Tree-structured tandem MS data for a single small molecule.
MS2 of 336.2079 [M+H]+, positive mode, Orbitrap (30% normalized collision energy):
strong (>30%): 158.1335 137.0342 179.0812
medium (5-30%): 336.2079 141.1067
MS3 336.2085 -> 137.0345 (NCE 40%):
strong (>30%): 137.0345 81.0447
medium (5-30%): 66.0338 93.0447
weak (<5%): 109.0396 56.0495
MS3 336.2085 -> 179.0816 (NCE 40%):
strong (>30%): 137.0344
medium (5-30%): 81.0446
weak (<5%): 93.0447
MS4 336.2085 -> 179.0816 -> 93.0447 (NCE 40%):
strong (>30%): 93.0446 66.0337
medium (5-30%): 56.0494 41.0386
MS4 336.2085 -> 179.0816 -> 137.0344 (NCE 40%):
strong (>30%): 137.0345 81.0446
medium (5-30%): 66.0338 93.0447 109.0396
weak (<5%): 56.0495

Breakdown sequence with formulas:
C18H27FN3O2+ -(C12H22FN)-> C6H5N2O2+
C18H27FN3O2+ -(C9H16FN)-> C9H11N2O2+ -(C4H6O2)-> C5H5N2+
C18H27FN3O2+ -(C9H16FN)-> C9H11N2O2+ -(C3H6)-> C6H5N2O2+
Question: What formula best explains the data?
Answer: C18H26FN3O2
Question: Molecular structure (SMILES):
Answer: CC(C)Oc1cnccc1NC(=O)N1C2CCC1CC(CCF)C2
